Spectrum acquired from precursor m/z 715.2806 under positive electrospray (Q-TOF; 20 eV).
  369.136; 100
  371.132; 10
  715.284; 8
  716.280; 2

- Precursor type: [2M+Na]+
- Chemical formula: C17H22N4O2S
- Which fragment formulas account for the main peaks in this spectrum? 369.136 C17H22N4NaO2S+
